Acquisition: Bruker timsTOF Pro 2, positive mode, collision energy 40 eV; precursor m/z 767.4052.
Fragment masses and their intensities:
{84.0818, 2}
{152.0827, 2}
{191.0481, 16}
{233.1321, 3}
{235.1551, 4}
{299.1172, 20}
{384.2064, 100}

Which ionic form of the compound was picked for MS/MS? [2M+H]+
Neutral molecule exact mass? 383.1991
Composition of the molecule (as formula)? C17H29N5O3S
2D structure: CCCn1cc(NC(=O)N2CCCC(S(=O)(=O)NC3CCCC3)C2)cn1
